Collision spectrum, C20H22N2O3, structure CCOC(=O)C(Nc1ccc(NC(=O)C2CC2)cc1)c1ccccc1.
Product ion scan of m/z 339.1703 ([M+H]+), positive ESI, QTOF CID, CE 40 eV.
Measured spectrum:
108.069 100 C6H8N2+ | 176.095 30 C10H12N2O+ | 180.081 21 C13H10N+ | 197.108 4 C13H13N2+ | 265.134 2 C17H17N2O+
